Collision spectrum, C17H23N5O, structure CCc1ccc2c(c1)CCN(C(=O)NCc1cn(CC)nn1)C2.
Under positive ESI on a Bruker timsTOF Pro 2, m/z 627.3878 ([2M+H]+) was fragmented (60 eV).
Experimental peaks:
[130.077, 6] [142.066, 5] [145.103, 10] [153.078, 37] [161.086, 7] [162.128, 100] [188.107, 22]
Ion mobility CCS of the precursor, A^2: 248.2
